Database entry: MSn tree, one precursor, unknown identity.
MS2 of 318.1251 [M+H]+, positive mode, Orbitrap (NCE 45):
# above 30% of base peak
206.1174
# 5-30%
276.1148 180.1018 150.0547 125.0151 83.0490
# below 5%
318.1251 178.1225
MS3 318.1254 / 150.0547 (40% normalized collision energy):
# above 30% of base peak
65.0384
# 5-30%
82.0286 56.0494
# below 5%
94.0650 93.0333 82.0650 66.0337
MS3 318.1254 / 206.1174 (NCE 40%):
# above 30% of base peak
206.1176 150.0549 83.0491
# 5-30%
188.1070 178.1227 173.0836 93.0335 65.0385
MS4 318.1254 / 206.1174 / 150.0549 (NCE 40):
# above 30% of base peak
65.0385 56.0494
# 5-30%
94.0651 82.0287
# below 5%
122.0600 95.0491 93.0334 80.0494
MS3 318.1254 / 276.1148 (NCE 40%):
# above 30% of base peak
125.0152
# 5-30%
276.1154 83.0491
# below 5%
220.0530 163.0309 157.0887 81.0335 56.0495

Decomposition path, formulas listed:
C18H21ClNO2+, minus C10H13Cl gives C8H8NO2+
C18H21ClNO2+, minus C6H5Cl gives C12H16NO2+, minus C4H8 gives C8H8NO2+
C18H21ClNO2+, minus C2H2O gives C16H19ClNO+
Formula	C18H20ClNO2
Smiles	CN1C(=O)CC(c2ccc(Cl)cc2)C2=C1CC(C)(C)CC2=O
Name	4-(4-chlorophenyl)-1,7,7-trimethyl-4,6,7,8-tetrahydro-2,5(1H,3H)-quinolinedione
